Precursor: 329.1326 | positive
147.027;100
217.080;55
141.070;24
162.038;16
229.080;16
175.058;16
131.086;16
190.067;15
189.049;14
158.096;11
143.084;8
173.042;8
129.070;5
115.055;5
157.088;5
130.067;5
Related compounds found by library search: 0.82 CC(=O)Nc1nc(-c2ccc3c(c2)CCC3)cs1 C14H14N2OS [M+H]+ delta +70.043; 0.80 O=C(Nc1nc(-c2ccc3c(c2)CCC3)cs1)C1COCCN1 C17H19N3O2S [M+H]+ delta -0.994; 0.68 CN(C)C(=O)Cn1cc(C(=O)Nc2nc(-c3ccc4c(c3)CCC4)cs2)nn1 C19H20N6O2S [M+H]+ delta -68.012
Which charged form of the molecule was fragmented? [M+H]+
Chemical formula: C18H20N2O2S
Name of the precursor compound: N-[4-(2,3-dihydro-1H-inden-5-yl)-1,3-thiazol-2-yl]oxane-3-carboxamide
Structure, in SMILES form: O=C(Nc1nc(-c2ccc3c(c2)CCC3)cs1)C1CCCOC1
Instrument: Bruker timsTOF Pro 2
Energy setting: 60 eV
Collision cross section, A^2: 183.8
